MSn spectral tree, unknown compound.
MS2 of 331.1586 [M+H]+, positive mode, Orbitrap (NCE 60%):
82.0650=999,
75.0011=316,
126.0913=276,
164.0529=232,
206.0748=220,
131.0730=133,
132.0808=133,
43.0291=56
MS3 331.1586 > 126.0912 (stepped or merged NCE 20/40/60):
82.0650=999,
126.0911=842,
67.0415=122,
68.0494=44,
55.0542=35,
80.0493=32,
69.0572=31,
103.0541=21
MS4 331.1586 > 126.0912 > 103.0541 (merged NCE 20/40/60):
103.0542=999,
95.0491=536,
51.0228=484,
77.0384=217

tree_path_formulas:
C17H23N4OS+ -(C10H11N3S)-> C7H12NO+
formula	C17H22N4OS
smiles	Cc1cc(C)cc(-c2nnc(NC(=O)CCC3CCNC3)s2)c1
